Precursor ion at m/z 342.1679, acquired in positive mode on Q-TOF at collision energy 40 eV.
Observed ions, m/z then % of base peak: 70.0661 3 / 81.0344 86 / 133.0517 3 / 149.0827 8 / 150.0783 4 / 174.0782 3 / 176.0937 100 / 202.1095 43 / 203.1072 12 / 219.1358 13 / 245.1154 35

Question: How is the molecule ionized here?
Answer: [M+H]+
Question: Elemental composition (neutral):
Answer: C16H19N7O2
Question: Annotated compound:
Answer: N-[(furan-2-yl)methyl]-4-{1-methyl-1H-pyrazolo[3,4-d]pyrimidin-4-yl}piperazine-1-carboxamide
Question: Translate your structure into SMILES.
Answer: Cn1ncc2c(N3CCN(C(=O)NCc4ccco4)CC3)ncnc21
